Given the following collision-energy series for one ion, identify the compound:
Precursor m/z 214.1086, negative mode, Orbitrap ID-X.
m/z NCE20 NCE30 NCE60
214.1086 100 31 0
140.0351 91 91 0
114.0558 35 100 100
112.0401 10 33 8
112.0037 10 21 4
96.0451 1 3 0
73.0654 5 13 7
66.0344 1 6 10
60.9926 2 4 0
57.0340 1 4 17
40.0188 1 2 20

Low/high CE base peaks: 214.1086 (C10H16NO4-) / 114.0558 (C5H8NO2-).
1. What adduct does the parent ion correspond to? [M-H]-
2. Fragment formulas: 140.0351 C6H6NO3-; 114.0558 C5H8NO2-; 112.0401 C5H6NO2-; 112.0037 C4H2NO3-; 73.0654 C4H9O-; 57.0340 C3H5O-; 40.0188 C2H2N-
3. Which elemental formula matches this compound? C10H17NO4
4. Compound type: Organic acids and derivatives > Carboxylic acids and derivatives > Amino acids, peptides, and analogues
5. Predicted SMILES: CC(C)(C)OC(=O)N1CCCC1C(=O)O
6. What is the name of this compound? N-Boc-D-proline
